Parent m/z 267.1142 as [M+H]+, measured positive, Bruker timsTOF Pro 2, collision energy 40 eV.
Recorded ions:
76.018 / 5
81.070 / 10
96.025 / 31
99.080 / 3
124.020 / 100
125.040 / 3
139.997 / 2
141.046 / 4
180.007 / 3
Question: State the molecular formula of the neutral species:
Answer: C13H15FN2O3
Question: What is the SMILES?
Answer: O=C(NC1(C(=O)O)CCCCC1)c1ccncc1F
